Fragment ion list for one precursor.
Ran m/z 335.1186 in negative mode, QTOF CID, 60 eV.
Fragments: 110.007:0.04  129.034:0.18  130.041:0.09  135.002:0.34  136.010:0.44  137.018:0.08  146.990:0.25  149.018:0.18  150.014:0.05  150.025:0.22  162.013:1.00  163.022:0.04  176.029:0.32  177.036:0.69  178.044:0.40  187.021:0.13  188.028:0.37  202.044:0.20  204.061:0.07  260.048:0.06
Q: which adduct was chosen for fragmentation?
[M-H]-
MONOISOTOPIC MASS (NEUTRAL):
336.1256
Write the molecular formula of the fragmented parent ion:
C15H19N4O3S-
Assign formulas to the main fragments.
188.028 C9H6N3S-; 178.044 C8H8N3S-; 176.029 C8H6N3S-
Any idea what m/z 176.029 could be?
C8H6N3S-
What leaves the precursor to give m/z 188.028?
C6H13NO3
Based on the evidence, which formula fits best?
C15H20N4O3S
What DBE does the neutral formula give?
8
Functional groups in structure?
ester; amide; aniline nitrogen; thiophene; pyrimidine
Please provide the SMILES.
CCOC(=O)c1sc2nc(C)nc(NC(C)CC(N)=O)c2c1C
